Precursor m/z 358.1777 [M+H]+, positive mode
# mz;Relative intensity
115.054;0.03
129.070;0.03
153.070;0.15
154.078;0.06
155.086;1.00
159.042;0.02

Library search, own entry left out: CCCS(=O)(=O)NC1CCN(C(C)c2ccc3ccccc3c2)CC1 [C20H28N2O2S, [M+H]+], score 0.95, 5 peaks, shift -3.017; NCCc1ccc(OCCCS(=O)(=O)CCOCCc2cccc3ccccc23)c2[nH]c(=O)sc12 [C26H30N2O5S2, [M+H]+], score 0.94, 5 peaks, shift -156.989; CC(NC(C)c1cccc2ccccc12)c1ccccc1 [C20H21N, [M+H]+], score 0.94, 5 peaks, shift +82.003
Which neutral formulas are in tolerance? C22H22F3N (0.0 ppm), C10H28N7O3PS (-2.2 ppm), C10H25FN7O4P (+4.1 ppm); 28 CHNOPSFCl formulas within 5 ppm
Empirical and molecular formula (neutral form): C22H22F3N
Identify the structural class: Naphthalenes
List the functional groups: secondary amine, benzene ring, trifluoromethyl
Tentative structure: CC(NCCCc1cccc(C(F)(F)F)c1)c1cccc2ccccc12
Library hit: Cinacalcet
Instrument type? Orbitrap ID-X
CE: NCE 60%
